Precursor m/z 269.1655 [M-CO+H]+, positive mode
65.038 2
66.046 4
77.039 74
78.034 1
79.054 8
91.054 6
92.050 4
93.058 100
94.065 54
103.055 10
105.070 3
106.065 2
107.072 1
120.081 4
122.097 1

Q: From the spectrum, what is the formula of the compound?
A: C15H21FN2O3
Q: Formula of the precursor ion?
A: C14H22FN2O2+
Q: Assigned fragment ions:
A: 94.065 C6H8N+; 93.058 C6H7N+; 77.039 C6H5+
Q: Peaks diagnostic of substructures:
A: 77.039 = phenyl
Q: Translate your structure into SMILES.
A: NCCC1(O)CCN(C(=O)COc2ccc(F)cc2)CC1
Q: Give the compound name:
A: 1-[4-(2-aminoethyl)-4-hydroxypiperidin-1-yl]-2-(4-fluorophenoxy)ethan-1-one
Q: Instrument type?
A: Bruker timsTOF Pro 2
Q: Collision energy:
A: 60 eV
Q: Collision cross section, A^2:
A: 170.5
